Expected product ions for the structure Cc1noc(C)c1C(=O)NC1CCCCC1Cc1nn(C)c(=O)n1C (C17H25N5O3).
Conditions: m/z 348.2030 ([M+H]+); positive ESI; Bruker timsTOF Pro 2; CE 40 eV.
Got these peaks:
FAINT [below 5%]: 140.0827 [C6H10N3O+]	141.0666 [C6H9N2O2+]
MODERATE [5-30%]: 81.0707 [C6H9+]	128.0819 [C5H10N3O+]
INTENSE [above 30% of base peak]: 82.0294 [C4H4NO+]	124.0400 [C6H6NO2+]	126.0667 [C5H8N3O+]	208.1448 [C11H18N3O+]
